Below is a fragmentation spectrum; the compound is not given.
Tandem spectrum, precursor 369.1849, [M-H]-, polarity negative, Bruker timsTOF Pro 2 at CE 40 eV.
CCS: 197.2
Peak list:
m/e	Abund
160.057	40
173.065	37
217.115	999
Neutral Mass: 370.1917
Precursor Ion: C19H22FN6O-
Fragments: 217.115 C13H14FN2-; 173.065 C11H8FN-; 160.057 C10H7FN-
Formula: C19H23FN6O
Rdbe: 11
Groups: urea; benzene ring; indole; piperidine; aryl fluoride
Smiles: CCn1ncnc1CNC(=O)N1CCC(c2c[nH]c3ccc(F)cc23)CC1
Name: N-[(1-ethyl-1H-1,2,4-triazol-5-yl)methyl]-4-(5-fluoro-1H-indol-3-yl)piperidine-1-carboxamide
